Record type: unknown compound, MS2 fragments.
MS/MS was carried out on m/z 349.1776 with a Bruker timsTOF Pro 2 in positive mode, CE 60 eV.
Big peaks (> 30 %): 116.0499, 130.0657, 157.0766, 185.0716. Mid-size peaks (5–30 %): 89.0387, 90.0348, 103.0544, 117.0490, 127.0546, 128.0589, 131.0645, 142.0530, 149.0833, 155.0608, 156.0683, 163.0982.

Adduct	[M+H]+
Formula	C19H20N6O
Smiles	c1cc(C)n(-c2ccc(C(=O)N3CCc4nnc(NC)cc4C3)cc2)n1
